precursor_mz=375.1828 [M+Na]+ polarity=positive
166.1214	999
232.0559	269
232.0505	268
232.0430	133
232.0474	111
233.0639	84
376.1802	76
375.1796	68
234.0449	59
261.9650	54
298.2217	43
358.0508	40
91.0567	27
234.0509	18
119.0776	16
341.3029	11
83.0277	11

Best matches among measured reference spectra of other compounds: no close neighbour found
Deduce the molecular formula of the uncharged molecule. C17H28N4O2S
Proposed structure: COCCN(C(=O)Nc1nnc(C2CCCCC2)s1)C1CCCC1
Instrument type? Bruker timsTOF Pro 2
Which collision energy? 40 eV
Collision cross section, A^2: 202.1
